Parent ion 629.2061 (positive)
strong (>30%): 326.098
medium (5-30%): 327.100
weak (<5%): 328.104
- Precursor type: [2M+Na]+
- Suggest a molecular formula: C14H16F3NO3
- MS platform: Bruker timsTOF Pro 2
- Energy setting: 40 eV
- Collision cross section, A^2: 239.8
